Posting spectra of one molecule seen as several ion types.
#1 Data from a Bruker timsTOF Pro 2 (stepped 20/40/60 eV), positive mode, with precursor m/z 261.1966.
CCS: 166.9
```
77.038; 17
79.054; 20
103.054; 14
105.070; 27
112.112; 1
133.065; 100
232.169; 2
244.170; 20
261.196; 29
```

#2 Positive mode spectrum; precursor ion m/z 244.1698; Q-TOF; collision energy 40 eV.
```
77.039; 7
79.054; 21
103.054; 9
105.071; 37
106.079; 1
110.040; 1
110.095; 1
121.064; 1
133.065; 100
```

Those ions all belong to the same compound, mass 260.1893 from 261.1966 as [M+H]+, 260.1891 from 244.1698 as [M+H-NH3]+.
Q: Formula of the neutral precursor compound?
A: C16H24N2O
Q: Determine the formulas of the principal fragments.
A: from the [M+H-NH3]+ precursor, 133.065 C9H9O+; 105.071 C8H9+; 103.054 C8H7+; 79.054 C6H7+; 77.039 C6H5+
Q: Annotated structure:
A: CCc1ccc(C(=O)N2CCCC(C(C)N)C2)cc1
Q: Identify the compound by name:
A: 1-[1-(4-ethylbenzoyl)piperidin-3-yl]ethan-1-amine
